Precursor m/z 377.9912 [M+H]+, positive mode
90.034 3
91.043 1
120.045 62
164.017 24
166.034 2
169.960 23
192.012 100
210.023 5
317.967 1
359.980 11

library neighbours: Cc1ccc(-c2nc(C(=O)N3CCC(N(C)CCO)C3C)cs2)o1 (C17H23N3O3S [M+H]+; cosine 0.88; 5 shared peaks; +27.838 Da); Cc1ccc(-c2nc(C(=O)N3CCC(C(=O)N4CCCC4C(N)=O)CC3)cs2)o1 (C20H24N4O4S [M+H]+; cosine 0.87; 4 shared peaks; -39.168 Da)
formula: C15H12BrN3O2S
precursor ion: C15H13BrN3O2S+
neutral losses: H2O (water) to 359.980
rdbe: 11
groups: amide, pyridine, furan, thiazole, aryl bromide
smiles: Cc1ccc(-c2nc(C(=O)Nc3ncc(Br)cc3C)cs2)o1
instrument: Bruker timsTOF Pro 2
collision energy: 40 eV
ccs: 178.3
